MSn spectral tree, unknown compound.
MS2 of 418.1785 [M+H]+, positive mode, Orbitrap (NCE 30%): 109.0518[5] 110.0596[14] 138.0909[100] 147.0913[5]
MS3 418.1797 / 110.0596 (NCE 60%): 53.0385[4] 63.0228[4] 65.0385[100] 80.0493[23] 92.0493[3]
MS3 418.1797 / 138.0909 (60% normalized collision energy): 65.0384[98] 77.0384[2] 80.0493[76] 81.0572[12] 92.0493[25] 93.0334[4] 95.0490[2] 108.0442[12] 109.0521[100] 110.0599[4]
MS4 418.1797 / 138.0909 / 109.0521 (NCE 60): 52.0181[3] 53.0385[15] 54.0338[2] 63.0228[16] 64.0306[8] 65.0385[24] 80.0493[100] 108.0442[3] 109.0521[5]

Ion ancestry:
C21H28N3O4S+, minus C15H20N2O3S gives C6H8NO+
C21H28N3O4S+, minus C13H16N2O3S gives C8H12NO+, minus C2H5 gives C6H7NO+
formula	C21H27N3O4S
smiles	CCCS(=O)(=O)N1CCCc2cc(NC(=O)Nc3ccccc3OCC)ccc21
